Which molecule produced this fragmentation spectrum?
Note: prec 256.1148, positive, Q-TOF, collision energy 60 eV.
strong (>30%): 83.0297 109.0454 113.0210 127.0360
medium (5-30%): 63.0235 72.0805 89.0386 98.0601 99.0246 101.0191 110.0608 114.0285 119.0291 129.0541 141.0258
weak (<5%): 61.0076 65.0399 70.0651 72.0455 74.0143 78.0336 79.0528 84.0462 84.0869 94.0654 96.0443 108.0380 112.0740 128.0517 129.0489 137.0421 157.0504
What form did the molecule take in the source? [M+H]+
Monoisotopic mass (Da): 255.1071
Best-matching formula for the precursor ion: C13H16F2NO2+
Assign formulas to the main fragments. 127.0360 C7H5F2+, 113.0210 C6H3F2+, 83.0297 C5H4F+
Calculated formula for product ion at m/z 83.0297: C5H4F+
Product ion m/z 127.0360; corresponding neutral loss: C6H11NO2
Molecular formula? C13H15F2NO2
What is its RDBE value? 6
Which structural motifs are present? amide; benzene ring; aryl fluoride
Enter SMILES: CC(Oc1ccc(F)c(F)c1)C(=O)NCC1CC1
